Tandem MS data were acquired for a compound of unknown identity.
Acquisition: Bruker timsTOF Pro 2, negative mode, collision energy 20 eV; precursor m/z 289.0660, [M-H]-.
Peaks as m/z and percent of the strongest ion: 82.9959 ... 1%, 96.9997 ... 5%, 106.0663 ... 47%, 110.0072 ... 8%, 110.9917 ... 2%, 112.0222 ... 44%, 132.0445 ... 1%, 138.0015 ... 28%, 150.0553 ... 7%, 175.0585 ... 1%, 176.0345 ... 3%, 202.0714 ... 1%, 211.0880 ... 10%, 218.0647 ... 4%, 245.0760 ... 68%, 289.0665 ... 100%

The [M-H]- assignment implies a neutral mass of 289.0660 + 1.0073 = 290.0733 Da.
53 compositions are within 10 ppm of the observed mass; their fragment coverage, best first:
C11H15FN2O4S -1.3 ppm, 100%
C14H14N2O3S +2.6 ppm, 100%
C8H15N6O2PS +6.2 ppm, 99%
Candidate C14H14N2O3S preferred (+2.6 ppm, RDBE 9); candidates such as C11H15FN2O4S achieve the same coverage only with more heteroatom kinds.
With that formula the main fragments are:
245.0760 C13H13N2OS-, loss of carbon dioxide (CO2)
150.0553 C8H8NO2-, loss of C6H5NOS
138.0015 C6H4NOS-, loss of C8H9NO2
112.0222 C5H6NS-, loss of C9H7NO3
110.0072 C5H4NS-, loss of C9H9NO3
106.0663 C7H8N-, loss of C7H5NO3S
96.9997 C4H3NS-, loss of C10H10NO3
Q: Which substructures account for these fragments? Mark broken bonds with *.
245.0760 *c1ccc(NC(=O)CCc2cscn2)cc1C
150.0553 *Nc1ccc(C(=O)O)c(C)c1
138.0015 *C(=O)CCc1cscn1
112.0222 *CCc1cscn1
Final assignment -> 2-methyl-4-[3-(1,3-thiazol-4-yl)propanamido]benzoic acid, C14H14N2O3S, Cc1cc(NC(=O)CCc2cscn2)ccc1C(=O)O
